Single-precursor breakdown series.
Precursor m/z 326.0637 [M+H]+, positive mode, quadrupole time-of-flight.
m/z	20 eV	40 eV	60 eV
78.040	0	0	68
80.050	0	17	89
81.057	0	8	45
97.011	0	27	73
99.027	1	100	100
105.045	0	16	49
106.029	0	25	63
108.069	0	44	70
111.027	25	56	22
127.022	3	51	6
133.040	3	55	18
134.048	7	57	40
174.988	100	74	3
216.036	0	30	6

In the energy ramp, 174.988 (C6H7O2S2+) starts as the base peak and 99.027 (C5H7S+) ends as it.
Formula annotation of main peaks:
174.988 C6H7O2S2+; 134.048 C7H6N2O+; 133.040 C7H5N2O+; 111.027 C6H7S+; 108.069 C6H8N2+; 105.045 C6H5N2+; 99.027 C5H7S+; 97.011 C5H5S+
Anyone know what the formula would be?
C13H15N3O3S2
Which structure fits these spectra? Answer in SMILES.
c1cc(CC)sc1S(=O)(=O)Nc1cccc(NC(N)=O)c1
